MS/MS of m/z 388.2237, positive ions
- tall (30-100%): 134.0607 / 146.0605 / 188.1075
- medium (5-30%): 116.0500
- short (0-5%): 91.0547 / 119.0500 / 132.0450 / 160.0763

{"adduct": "[M+H]+", "candidate_formulas": "C13H31ClFN7O3 (+0.9 ppm), C15H35Cl2N5O2 (-0.9 ppm), C21H29N3O4 (+1.6 ppm), C17H35ClFNO5 (-6.1 ppm); 55 CHNOPSFCl formulas within 10 ppm", "formula": "C21H29N3O4", "fragments": "188.1075 C12H14NO+, 146.0605 C9H8NO+, 134.0607 C8H8NO+", "smiles": "CNC(=O)C1(COC)CCCN1C(=O)C(C(C)C)N1Cc2ccccc2C1=O", "instrument": "Bruker timsTOF Pro 2", "collision_energy": "60 eV", "ccs": "189.6"}
